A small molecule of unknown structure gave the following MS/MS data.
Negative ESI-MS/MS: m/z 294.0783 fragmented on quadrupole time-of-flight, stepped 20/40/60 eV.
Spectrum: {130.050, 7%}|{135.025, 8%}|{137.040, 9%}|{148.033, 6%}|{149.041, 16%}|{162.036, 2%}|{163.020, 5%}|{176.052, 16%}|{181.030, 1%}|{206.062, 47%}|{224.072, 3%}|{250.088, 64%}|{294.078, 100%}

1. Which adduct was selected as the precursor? [M-H]-
2. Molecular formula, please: C14H14FNO5
3. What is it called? 4-(5-fluoro-2,3-dihydro-1-benzofuran-2-carbonyl)morpholine-2-carboxylic acid
4. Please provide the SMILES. O=C(O)C1CN(C(=O)C2Cc3cc(F)ccc3O2)CCO1
